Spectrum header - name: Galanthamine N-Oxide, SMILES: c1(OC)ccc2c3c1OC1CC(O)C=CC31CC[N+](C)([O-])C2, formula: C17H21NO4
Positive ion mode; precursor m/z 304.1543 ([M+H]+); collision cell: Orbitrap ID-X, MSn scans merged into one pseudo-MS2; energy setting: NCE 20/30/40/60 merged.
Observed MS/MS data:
**>30%** 183.044	198.067	213.091	304.154
**5-30%** 155.049	169.065	181.065	231.101
